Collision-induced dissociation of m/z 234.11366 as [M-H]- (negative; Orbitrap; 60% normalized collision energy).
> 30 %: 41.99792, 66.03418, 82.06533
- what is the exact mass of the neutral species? 235.1208
- Which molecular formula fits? C13H17NO3
- Fragment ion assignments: 41.99792 CNO-
- Can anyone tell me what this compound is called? Benzoyl-dl-leucine
- Best-matching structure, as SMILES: CC(C)CC(NC(=O)c1ccccc1)C(=O)O
